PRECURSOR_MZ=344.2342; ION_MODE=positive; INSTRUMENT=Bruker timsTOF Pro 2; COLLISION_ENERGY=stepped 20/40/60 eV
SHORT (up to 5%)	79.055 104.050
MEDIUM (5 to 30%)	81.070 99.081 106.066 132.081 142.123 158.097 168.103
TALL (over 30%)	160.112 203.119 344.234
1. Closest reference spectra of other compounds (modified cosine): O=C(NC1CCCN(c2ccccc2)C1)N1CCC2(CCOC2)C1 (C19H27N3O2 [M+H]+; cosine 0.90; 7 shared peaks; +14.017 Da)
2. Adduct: [M+H]+
3. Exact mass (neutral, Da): 343.2260
4. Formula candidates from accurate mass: C19H34ClNO2 (-2.6 ppm), C20H29N3O2 (+2.8 ppm), C15H30ClN7 (+5.2 ppm), C15H29F4N3O (+6.5 ppm), C15H27F2N7 (-7.8 ppm); 20 CHNOPSFCl formulas within 10 ppm
5. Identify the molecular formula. C20H29N3O2
6. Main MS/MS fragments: 203.119 C12H15N2O+; 168.103 C9H14NO2+; 160.112 C11H14N+; 158.097 C11H12N+; 142.123 C8H16NO+; 132.081 C9H10N+; 106.066 C7H8N+; 81.070 C6H9+
7. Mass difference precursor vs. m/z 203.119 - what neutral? C8H15NO
8. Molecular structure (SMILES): O=C(NC1CCN(c2ccccc2)CC1)N1CCOC2(CCCC2)C1
